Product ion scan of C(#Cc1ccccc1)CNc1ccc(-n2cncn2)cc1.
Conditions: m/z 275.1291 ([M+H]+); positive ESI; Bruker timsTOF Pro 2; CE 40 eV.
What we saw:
mz[106.0535] = 22, mz[115.0552] = 100, mz[118.0538] = 12, mz[132.0563] = 16, mz[133.0640] = 50, mz[146.0720] = 29, mz[160.0752] = 85, mz[173.0827] = 8
